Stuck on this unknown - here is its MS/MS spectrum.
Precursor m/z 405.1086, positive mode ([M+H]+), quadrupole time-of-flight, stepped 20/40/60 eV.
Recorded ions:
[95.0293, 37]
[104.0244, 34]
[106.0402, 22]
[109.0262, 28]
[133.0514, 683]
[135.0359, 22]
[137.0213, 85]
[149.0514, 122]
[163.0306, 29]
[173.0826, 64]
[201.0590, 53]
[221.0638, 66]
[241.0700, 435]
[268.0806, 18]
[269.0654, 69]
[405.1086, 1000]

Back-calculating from [M+H]+, 405.1086 - 1.0073 yields a neutral mass of 404.1013 Da.
Taking C18H12F4N6O from the 206 candidates at 10 ppm (+1.1 ppm error, RDBE 14).
My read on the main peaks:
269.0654 C11H8F3N4O+, loss of C7H5FN2
241.0700 C10H8F3N4+, loss of C8H5FN2O
221.0638 C10H7F2N4+, loss of C8H6F2N2O
149.0514 C8H6FN2+, loss of C10H7F3N4O
133.0514 C6H5N4+, loss of C12H8F4N2O
Fragments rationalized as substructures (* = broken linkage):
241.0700 *C1(C(F)(F)F)CCN(c2ccnc(C#N)n2)C1
It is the C18H12F4N6O compound drawn as N#Cc1nccc(N2CCC(c3nc(-c4ccc(F)cc4)no3)(C(F)(F)F)C2)n1.
